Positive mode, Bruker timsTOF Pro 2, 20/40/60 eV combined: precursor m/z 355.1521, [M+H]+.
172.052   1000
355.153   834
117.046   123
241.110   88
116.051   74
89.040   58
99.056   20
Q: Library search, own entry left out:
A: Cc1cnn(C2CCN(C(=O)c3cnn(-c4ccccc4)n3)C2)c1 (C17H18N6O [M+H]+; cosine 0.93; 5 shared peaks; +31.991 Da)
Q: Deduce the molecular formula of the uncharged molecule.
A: C17H18N6O3
Q: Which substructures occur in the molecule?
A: amide, alcohol, benzene ring, pyrrolidine, pyrazole
Q: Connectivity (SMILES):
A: Cn1cc(OC2CN(C(=O)c3cnn(-c4ccccc4)n3)CC2O)cn1
